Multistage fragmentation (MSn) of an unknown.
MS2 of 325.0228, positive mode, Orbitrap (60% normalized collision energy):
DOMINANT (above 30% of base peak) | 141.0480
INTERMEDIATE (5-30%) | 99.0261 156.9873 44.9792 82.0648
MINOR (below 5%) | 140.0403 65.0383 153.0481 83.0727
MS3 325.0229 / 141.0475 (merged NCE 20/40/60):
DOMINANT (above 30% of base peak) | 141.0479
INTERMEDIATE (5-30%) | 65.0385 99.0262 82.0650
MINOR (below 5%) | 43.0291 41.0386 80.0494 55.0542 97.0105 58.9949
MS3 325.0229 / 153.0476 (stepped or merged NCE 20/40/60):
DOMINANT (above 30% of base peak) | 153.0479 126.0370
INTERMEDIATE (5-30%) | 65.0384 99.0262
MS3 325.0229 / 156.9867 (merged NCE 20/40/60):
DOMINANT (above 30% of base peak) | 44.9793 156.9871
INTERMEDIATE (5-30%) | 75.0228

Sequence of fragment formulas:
C14H14ClN2OS2+, minus C8H5ClOS gives C6H9N2S+
C14H14ClN2OS2+, minus C7H5ClOS gives C7H9N2S+
C14H14ClN2OS2+, minus C7H8N2OS gives C7H6ClS+
adduct: [M+H]+
formula: C14H13ClN2OS2
smiles: O=C(CSc1ccc(Cl)cc1)Nc1nc2c(s1)CCC2
